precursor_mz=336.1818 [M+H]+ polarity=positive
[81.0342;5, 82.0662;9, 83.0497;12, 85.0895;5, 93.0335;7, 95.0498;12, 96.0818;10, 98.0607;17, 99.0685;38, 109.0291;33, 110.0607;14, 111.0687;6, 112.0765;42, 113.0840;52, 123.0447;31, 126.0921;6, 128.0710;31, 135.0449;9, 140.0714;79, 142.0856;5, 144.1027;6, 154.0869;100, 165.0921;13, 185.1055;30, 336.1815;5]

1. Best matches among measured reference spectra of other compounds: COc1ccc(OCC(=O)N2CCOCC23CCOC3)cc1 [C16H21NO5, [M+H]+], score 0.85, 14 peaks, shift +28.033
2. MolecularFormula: C18H25NO5
3. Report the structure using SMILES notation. CCCOc1ccc(OCC(=O)N2CCOCC23CCOC3)cc1
4. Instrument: Bruker timsTOF Pro 2
5. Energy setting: 40 eV
6. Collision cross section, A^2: 182.3
